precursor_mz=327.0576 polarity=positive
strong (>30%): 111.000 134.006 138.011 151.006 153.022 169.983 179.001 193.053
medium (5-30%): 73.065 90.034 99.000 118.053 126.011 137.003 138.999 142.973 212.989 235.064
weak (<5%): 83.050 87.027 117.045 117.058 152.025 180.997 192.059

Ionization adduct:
[M+H]+
Mass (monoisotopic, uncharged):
326.0492
Based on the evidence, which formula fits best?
C14H15ClN2O3S
What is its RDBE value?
8
Which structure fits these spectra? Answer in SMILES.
COC(=O)C(Sc1nnc(-c2ccccc2Cl)o1)C(C)C
Instrument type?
Bruker timsTOF Pro 2
CE:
40 eV
CCS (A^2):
171.5
